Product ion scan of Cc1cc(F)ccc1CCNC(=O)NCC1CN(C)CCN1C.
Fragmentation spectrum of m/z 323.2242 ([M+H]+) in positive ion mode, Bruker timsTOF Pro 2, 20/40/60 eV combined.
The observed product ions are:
1) 170.1296=100 C8H16N3O+
2) 323.2244=44 C17H28FN4O+
3) 144.1505=22 C7H18N3+
4) 127.1238=21 C7H15N2+
5) 84.0812=14 C5H10N+
6) 112.1002=10 C6H12N2+
7) 82.0655=7 C5H8N+
8) 70.0657=7 C4H8N+
Ion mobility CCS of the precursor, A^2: 171.7
